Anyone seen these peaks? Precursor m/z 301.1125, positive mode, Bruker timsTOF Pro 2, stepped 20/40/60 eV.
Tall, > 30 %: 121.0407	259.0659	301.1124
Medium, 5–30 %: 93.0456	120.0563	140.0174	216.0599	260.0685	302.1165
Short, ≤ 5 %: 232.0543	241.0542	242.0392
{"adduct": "[M+H]+", "neutral_mass": "300.1045", "precursor_ion": "C15H17N4OS+", "fragments": "259.0659 C12H11N4OS+, 242.0392 C12H8N3OS+, 93.0456 C5H5N2+", "neutral_losses": "C3H6 (propene) to 259.0659", "formula": "C15H16N4OS", "rdbe": "10", "groups": "thiophene, imidazole, pyrimidine", "smiles": "Cc1csc2[nH]c(C=Cc3cncn3C(C)C)nc(=O)c12"}
